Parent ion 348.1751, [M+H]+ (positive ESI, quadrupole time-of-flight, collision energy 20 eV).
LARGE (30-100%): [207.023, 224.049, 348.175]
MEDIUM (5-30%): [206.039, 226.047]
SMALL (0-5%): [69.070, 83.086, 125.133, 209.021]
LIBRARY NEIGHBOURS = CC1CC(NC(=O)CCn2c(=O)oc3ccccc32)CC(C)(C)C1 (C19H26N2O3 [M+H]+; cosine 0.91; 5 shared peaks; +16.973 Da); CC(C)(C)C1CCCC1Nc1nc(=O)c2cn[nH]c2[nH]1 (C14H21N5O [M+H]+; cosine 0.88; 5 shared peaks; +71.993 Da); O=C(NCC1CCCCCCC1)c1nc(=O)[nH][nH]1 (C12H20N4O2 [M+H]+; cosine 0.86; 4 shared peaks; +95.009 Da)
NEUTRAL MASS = 347.1667
FORMULA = C18H25N3O2S
SMILES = CCC(NC(=O)CCc1nnc(-c2ccsc2)o1)C1CCCCC1
NAME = N-(1-cyclohexylpropyl)-3-[5-(thiophen-3-yl)-1,3,4-oxadiazol-2-yl]propanamide
